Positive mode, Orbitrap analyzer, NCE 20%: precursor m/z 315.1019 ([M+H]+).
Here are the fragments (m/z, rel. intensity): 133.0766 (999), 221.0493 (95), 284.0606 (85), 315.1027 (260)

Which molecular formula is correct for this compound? C16H15ClN4O. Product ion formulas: 284.0606 C15H11ClN3O+, 221.0493 C11H10ClN2O+, 133.0766 C8H9N2+. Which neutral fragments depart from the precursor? CH5N (methylamine) to 284.0606. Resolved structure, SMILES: CN(c1nc2ccc(Cl)cc2o1)C1CN(c2ccccn2)C1.
